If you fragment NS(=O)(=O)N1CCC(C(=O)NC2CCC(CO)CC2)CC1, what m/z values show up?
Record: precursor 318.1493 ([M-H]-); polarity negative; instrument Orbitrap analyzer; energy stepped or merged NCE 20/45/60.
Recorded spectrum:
{"MZ": [41.9981, 77.9650, 94.9916, 127.0873, 153.1029, 221.1657, 239.1758, 318.1487], "I": [47, 470, 46, 362, 33, 137, 409, 999]}
